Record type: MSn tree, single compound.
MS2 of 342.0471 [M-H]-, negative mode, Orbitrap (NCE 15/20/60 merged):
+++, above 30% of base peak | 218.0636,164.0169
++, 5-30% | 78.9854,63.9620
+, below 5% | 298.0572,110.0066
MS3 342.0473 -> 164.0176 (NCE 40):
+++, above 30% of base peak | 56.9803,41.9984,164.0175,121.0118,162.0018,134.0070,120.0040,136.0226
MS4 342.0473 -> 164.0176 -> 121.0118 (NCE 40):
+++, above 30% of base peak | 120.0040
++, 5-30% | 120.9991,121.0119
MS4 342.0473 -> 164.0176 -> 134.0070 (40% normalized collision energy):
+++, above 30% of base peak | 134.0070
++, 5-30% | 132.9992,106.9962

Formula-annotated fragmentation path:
C14H16NO5S2- -(C6H10O4S)-> C8H6NOS- -(CHNO)-> C7H5S-
C14H16NO5S2- -(C6H10O4S)-> C8H6NOS- -(CH2O)-> C7H4NS-
formula: C14H17NO5S2
smiles: CS(=O)(=O)c1ccc(CNC(=O)C2(C(=O)O)CC=CCC2)s1
